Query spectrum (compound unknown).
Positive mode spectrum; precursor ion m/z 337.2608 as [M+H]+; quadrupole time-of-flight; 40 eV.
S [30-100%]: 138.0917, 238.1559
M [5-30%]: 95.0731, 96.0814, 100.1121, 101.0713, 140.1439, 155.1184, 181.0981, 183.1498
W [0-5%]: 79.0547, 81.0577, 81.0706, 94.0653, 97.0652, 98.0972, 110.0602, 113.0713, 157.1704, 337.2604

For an [M+H]+ ion, the uncharged species has mass 337.2608 - 1.0073 = 336.2535 Da.
With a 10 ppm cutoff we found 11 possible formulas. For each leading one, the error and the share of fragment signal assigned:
C11H32N10S +0.9 ppm, 25%
C18H32N4O2 +3.0 ppm, 99%
C11H29FN10O +7.6 ppm, 40%
C23H32N2 -9.0 ppm, 21%
A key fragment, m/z 181.0981, matches C9H13N2O2+ derived from C18H32N4O2 and has no counterpart in C11H29FN10O.
Looks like C18H32N4O2 is the answer: fragments fit, +3.0 ppm, RDBE 5.
Fragments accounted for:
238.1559 C12H20N3O2+, loss of C6H13N
183.1498 C10H19N2O+, loss of C8H14N2O
181.0981 C9H13N2O2+, loss of C9H20N2
155.1184 C8H15N2O+, loss of C10H18N2O
140.1439 C9H18N+, loss of C9H15N3O2
138.0917 C8H12NO+, loss of C10H21N3O
101.0713 C4H9N2O+, loss of C14H24N2O
100.1121 C6H14N+, loss of C12H19N3O2
96.0814 C6H10N+, loss of C12H23N3O2
Bond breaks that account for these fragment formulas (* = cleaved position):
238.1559 *C(C)CNC(=O)NCC(C)c1c(C)noc1C
183.1498 *C(=O)NCC(C)N1CCC(C)CC1
181.0981 *C(=O)NCC(C)c1c(C)noc1C
155.1184 *NCC(C)c1c(C)noc1C
We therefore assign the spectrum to C(NC(=O)NCC(C)c1c(C)noc1C)C(C)N1CCC(C)CC1, a compound of formula C18H32N4O2.
